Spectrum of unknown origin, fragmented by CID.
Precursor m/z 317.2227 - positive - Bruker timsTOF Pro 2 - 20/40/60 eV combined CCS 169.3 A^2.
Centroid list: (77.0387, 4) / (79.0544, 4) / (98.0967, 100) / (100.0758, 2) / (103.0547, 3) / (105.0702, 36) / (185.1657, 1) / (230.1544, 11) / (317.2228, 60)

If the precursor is [M+H]+, then M = 317.2227 - 1.0073 = 316.2154 Da.
Of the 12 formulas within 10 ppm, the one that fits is C19H28N2O2 (+1.1 ppm, RDBE 7).
Given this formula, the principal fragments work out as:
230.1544 C15H20NO+, loss of morpholine (C4H9NO)
105.0702 C8H9+, loss of C11H20N2O2
98.0967 C6H12N+, loss of C13H17NO2
79.0544 C6H7+, loss of C13H22N2O2
77.0387 C6H5+, loss of C13H24N2O2; phenyl
Parts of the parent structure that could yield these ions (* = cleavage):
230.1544 *CC1CCN(C(=O)Cc2ccccc2C)CC1
105.0702 *Cc1ccccc1C
98.0967 *CC1CCN(*)CC1
79.0544 *c1ccccc1*
Final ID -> Cc1ccccc1CC(=O)N1CCC(CN2CCOCC2)CC1 | C19H28N2O2
